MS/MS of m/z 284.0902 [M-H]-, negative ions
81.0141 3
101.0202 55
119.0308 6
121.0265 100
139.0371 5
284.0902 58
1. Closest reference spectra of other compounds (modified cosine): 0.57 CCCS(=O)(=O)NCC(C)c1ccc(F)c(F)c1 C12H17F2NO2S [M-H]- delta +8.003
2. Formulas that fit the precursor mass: C14H14F3NO2 (-0.7 ppm), C10H20ClNO6 (-1.5 ppm), C6H17Cl2N9 (-3.2 ppm), C17H13F2NO (+3.4 ppm); 20 CHNOPSFCl formulas within 5 ppm
3. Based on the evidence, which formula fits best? C14H14F3NO2
4. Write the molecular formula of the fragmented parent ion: C14H13F3NO2-
5. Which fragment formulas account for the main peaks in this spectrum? 139.0371 C5H6F3O-, 121.0265 C5H4F3-, 119.0308 C5H5F2O-, 101.0202 C5H3F2-
6. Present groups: carboxylic acid; tertiary amine; benzene ring; piperidine; pyrrolidine; trifluoromethyl
7. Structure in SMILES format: c1(CN2CC3(C(=O)O)CC3(C(F)(F)F)C2)ccccc1
8. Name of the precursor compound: 3-Benzyl-5-(trifluoromethyl)-3-azabicyclo[3.1.0]hexane-1-carboxylic acid
9. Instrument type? Orbitrap ID-X
10. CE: NCE 20%
